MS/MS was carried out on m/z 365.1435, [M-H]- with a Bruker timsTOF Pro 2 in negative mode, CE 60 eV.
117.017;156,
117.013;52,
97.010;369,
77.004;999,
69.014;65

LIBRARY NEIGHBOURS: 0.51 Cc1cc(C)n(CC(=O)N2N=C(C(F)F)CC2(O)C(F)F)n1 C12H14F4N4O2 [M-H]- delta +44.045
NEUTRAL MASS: 366.1503
FORMULA: C17H20F2N4O3
SMILES: Cc1c(C2C(CNC(=O)c3ccc(C(F)F)o3)CC(=O)N2C)cnn1C
